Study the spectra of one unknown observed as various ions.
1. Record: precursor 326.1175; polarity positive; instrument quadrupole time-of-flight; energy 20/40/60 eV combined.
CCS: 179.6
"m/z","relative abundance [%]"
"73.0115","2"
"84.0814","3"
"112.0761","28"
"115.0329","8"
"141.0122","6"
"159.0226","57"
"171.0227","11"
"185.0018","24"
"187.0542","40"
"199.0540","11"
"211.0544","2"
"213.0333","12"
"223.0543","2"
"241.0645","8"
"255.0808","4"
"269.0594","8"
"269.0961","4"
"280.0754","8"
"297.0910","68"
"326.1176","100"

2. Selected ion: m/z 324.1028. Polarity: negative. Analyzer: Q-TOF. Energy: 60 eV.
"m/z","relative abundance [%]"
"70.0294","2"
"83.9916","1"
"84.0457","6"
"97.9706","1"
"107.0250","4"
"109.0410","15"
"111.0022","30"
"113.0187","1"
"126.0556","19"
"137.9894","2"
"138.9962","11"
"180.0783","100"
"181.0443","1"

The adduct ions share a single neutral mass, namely 325.1102 from 326.1175 as [M+H]+; 325.1101 from 324.1028 as [M-H]-.
1. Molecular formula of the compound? C14H19N3O4S
2. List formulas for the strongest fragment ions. from the [M+H]+ precursor, 297.0910 C13H17N2O4S+, 213.0333 C8H9N2O3S+, 187.0542 C7H11N2O2S+, 185.0018 C6H5N2O3S+, 112.0761 C6H10NO+
3. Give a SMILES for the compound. C(=O)(Nc1nc(C)c(C(=O)OCC)s1)C1(C)CCC(=O)NC1
